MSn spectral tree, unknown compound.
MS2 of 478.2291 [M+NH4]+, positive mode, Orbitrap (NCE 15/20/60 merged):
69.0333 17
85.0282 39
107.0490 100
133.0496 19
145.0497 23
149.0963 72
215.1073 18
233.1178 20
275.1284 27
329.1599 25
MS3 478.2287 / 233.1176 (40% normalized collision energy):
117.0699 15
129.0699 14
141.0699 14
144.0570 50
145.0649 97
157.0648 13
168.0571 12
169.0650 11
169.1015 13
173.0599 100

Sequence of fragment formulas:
C21H36NO11+, minus C7H19NO8 gives C14H17O3+
Molecular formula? C21H32O11
NP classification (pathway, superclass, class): Shikimates and Phenylpropanoids / Phenylethanoids (C6-C2) / Phenylethanoids
So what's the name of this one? 6''-Arabinosylrhododendrin
Elucidated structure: OC1C(O)C(COC2OC(CO)C(O)C2O)OC(OC(C)CCc2ccc(O)cc2)C1O
The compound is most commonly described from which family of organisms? Betulaceae
